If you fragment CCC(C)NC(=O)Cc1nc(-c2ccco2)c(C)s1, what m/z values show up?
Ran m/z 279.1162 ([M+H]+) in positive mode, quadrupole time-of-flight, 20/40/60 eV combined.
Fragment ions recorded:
# high
178.033 [C9H8NOS+] 279.117 [C14H19N2O2S+] 205.043 [C10H9N2OS+] 138.014 223.054 [C10H11N2O2S+]
# mid
206.031 150.037 [C8H8NS+] 110.019 77.039
